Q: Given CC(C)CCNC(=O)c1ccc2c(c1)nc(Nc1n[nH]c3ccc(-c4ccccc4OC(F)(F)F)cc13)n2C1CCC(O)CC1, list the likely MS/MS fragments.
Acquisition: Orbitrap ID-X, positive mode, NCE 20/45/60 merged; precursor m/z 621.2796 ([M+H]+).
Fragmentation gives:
(81.0696 0.221) "C6H9+"
(132.0553 0.142) "C7H6N3+"
(232.0574 0.499)
(249.0525 0.397)
(252.0639 0.108)
(410.1227 0.552) "C21H15F3N5O+"
(523.2064 1.000) "C27H26F3N6O2+"
(621.2799 0.532) "C33H36F3N6O3+"
